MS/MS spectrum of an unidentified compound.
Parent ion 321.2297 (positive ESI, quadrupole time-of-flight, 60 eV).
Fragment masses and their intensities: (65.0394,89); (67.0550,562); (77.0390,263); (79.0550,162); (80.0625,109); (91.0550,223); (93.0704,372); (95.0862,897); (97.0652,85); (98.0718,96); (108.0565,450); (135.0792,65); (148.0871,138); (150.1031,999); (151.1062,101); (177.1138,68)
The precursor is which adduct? [M+H]+. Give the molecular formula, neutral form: C17H28N4O2. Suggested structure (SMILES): COC1(C)CC(NC2CCCN(c3ccn(C)n3)C2=O)C1(C)C. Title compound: 3-[(3-methoxy-2,2,3-trimethylcyclobutyl)amino]-1-(1-methyl-1H-pyrazol-3-yl)piperidin-2-one.
